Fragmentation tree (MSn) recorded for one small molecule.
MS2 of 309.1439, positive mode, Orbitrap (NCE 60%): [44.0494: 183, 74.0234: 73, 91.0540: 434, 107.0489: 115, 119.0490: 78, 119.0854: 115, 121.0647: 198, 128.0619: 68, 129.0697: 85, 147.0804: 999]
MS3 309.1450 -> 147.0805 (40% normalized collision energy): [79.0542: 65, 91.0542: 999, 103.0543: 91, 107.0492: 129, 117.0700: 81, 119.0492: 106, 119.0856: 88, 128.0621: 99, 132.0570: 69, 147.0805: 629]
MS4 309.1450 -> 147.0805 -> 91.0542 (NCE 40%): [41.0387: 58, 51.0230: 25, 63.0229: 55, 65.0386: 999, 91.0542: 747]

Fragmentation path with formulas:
C15H21N2O5+ -(C5H10N2O4)-> C10H11O+ -(C3H4O)-> C7H7+
Adduct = [M+H-H2O]+
Formula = C15H22N2O6
Smiles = CC(NC(=O)C(N)CC(O)C(=O)O)C(O)C12CC1CC=CC2=O
